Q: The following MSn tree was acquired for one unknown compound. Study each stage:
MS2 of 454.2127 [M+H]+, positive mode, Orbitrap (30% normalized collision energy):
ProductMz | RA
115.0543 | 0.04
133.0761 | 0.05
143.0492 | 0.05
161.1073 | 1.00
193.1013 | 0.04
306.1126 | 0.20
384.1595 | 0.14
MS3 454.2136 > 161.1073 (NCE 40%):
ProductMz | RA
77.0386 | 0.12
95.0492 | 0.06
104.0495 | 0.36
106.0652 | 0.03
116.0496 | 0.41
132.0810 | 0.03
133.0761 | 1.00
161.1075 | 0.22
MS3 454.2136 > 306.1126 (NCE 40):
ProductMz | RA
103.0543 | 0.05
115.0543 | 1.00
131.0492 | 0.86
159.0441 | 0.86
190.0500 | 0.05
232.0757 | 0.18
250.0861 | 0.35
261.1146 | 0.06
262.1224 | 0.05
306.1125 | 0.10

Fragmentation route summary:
C28H28N3O3+ -(C18H15NO3)-> C10H13N2+
C28H28N3O3+ -(C9H12N2)-> C19H16NO3+
Anyone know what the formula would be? C28H27N3O3
Which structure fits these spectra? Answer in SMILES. c1cccc(C2C3C(=O)N(c4ccc(OCC)cc4)C(=O)C3(c3ccccc3)N3CCCN23)c1
